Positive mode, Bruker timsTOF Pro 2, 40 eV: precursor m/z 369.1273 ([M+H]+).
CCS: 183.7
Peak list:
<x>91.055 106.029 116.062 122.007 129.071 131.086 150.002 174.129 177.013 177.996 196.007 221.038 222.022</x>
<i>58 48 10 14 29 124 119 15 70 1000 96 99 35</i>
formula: C20H20N2O3S
groups: amide; benzene ring; morpholine; furan; thiazole
smiles: c1(C(=O)N2CCOC(CCc3ccccc3)C2)csc(-c2ccoc2)n1
